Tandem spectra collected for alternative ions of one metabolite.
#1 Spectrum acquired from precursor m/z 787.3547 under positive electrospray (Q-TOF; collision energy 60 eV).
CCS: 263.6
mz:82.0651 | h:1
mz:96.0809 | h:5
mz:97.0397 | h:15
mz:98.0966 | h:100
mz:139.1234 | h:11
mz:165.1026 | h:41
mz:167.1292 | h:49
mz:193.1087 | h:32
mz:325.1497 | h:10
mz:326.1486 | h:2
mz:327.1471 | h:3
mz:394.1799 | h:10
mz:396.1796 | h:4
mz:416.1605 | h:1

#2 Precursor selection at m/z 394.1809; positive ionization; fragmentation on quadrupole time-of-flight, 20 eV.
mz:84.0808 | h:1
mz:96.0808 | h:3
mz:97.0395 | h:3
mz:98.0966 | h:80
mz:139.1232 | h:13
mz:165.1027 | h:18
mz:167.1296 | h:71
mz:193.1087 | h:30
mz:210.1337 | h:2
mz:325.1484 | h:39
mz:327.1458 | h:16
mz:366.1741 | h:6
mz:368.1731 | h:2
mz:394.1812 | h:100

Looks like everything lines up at 393.1737 from 787.3547 as [2M+H]+, 393.1736 from 394.1809 as [M+H]+ neutral.
1. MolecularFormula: C19H25ClFN5O
2. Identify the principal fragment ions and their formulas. from the [M+H]+ precursor, 325.1484 C17H23ClFN2O+, 193.1087 C9H13N4O+, 167.1296 C8H15N4+, 139.1232 C8H15N2+, 98.0966 C6H12N+
3. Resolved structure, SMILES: CC(C)(CNC(=O)N1CCC(Cn2ccnn2)CC1)c1ccc(F)cc1Cl
